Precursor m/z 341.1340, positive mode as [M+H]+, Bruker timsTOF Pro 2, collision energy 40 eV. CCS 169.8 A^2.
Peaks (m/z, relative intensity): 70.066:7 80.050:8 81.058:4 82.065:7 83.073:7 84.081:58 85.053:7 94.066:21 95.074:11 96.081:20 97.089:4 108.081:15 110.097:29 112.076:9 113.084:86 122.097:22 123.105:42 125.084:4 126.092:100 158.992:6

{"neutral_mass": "340.1257", "precursor_ion": "C16H22FN2O3S+", "fragments": "126.092 C7H12NO+, 123.105 C8H13N+, 113.084 C6H11NO+, 110.097 C7H12N+, 108.081 C7H10N+, 96.081 C6H10N+, 95.074 C6H9N+, 84.081 C5H10N+", "diagnostic_ions": "70.066 = pyrrolinium (proline/pyrrolidine immonium)", "formula": "C16H21FN2O3S", "rdbe": "7", "smiles": "N1(S(=O)(=O)c2ccccc2F)CCCC1CN(C(C)=O)C1CC1"}
